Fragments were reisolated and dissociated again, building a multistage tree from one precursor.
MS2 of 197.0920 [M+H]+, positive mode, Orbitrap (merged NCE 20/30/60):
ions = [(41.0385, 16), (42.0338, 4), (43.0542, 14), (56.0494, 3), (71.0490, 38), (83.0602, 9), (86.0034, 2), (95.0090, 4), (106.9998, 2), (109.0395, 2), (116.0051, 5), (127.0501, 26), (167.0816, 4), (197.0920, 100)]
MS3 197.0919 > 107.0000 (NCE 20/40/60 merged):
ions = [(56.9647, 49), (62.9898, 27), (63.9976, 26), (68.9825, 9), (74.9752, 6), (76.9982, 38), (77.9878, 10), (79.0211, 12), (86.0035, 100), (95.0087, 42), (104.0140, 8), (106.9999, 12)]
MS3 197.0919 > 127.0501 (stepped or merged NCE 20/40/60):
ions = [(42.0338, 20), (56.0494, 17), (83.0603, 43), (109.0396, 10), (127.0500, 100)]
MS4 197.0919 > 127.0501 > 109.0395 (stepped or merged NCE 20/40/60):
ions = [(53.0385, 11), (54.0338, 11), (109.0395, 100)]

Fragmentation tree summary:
C9H13N2O3+ -(C4H12NO)-> C5HNO2+
C9H13N2O3+ -(C4H6O)-> C5H7N2O2+ -(H2O)-> C5H5N2O+
- Predicted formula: C9H12N2O3
- SMILES: Cc1nn(C2CCOC2)cc1C(=O)O
